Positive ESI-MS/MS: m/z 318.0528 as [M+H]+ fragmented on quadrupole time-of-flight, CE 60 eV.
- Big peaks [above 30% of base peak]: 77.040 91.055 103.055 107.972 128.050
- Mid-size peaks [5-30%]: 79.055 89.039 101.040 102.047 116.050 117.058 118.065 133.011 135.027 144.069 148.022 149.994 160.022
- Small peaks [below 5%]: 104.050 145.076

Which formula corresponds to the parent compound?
C12H10F3N3O2S
Tentative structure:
O=C(O)C(Cc1ccccc1)Nc1nc(C(F)(F)F)ns1
